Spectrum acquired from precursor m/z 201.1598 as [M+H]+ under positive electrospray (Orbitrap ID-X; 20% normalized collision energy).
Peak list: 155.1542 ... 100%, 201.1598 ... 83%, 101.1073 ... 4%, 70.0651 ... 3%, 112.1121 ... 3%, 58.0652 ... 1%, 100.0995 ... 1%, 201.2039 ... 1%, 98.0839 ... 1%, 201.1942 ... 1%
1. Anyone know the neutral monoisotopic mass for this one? 200.1525
2. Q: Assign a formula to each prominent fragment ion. 155.1542 C9H19N2+, 101.1073 C5H13N2+, 70.0651 C4H8N+
3. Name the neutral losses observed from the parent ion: CH2O2 (formic acid (or H2O + CO)) to 155.1542
4. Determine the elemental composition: C10H20N2O2
5. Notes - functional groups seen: carboxylic acid, tertiary amine, piperazine
6. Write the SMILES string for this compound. CC(C)C(C(=O)O)N1CCN(C)CC1
7. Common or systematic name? 3-methyl-2-(4-methylpiperazin-1-yl)butanoic acid
